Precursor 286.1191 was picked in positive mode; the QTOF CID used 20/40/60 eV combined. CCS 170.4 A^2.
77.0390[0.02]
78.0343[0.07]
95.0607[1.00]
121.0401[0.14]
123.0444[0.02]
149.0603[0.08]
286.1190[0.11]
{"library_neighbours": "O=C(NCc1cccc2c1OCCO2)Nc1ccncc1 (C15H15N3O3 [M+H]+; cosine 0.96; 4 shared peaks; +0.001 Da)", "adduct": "[M+H]+", "candidate_formulas": "C15H15N3O3 (+1.7 ppm), C13H20NO4P (-4.1 ppm), C8H12FN9O2 (+7.1 ppm), C7H20ClN7OS (-7.1 ppm); 28 CHNOPSFCl formulas within 10 ppm", "formula": "C15H15N3O3", "precursor_ion": "C15H16N3O3+", "fragments": "149.0603 C9H9O2+; 121.0401 C6H5N2O+; 95.0607 C5H7N2+; 78.0343 C5H4N+", "smiles": "O=C(NCc1ccc2c(c1)OCCO2)Nc1ccncc1", "name": "3-[(2,3-dihydro-1,4-benzodioxin-6-yl)methyl]-1-(pyridin-4-yl)urea"}
